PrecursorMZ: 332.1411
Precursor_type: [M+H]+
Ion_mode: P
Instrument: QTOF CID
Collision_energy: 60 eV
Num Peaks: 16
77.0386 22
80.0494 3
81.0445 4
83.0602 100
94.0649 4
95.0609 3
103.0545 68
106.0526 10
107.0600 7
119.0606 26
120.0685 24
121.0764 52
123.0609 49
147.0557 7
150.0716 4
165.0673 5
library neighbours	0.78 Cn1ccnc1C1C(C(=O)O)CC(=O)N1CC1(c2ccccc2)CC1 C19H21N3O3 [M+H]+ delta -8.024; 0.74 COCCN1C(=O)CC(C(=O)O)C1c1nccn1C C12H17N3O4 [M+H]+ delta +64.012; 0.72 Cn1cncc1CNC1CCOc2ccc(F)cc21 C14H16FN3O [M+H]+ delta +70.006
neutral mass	331.1332
formula	C17H18FN3O3
diagnostic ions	77.0386 = phenyl
smiles	Cn1ccnc1C1C(C(=O)O)CC(=O)N1CCc1ccccc1F
